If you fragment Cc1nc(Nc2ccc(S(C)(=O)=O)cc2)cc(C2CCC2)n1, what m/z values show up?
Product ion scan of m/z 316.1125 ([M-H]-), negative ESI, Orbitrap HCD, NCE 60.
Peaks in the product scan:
122.0243 2
209.0950 100
212.0824 10
225.0901 13
237.1265 16
288.0808 29
